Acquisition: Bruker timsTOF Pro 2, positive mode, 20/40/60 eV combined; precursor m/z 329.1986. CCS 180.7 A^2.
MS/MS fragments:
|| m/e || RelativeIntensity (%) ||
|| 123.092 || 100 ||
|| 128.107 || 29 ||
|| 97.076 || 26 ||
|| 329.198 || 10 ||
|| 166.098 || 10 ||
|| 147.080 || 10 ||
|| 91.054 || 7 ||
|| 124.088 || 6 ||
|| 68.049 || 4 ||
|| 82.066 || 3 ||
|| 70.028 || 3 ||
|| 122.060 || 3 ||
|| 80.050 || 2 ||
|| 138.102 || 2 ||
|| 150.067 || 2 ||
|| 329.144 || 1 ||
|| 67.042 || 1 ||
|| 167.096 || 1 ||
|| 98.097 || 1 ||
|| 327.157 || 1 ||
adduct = [M+H]+
neutral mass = 328.1899
precursor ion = C18H25N4O2+
fragments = 166.098 C8H12N3O+; 147.080 C10H11O+; 124.088 C6H10N3+; 123.092 C7H11N2+; 97.076 C5H9N2+; 91.054 C7H7+
diagnostic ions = 91.054 = benzyl/tropylium
formula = C18H24N4O2
rdbe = 9
groups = urea; benzene ring; pyrazole
name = 3-[1-(1,3-dimethyl-1H-pyrazol-4-yl)ethyl]-1-{[2-(prop-2-en-1-yloxy)phenyl]methyl}urea
smiles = C=CCOc1ccccc1CNC(=O)NC(C)c1cn(C)nc1C
